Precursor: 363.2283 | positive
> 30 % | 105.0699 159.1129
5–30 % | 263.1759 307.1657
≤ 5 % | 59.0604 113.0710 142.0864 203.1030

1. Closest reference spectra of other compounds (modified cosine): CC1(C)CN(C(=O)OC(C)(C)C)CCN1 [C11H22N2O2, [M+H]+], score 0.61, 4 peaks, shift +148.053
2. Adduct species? [M+H]+
3. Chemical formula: C20H30N2O4
4. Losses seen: C5H8O2 (a Boc group, as isobutene + CO2) to 263.1759
5. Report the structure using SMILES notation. CCOC(=O)C1CN(C(=O)OC(C)(C)C)CC1NC(C)c1ccccc1
6. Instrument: Orbitrap ID-X
7. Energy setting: NCE 20%
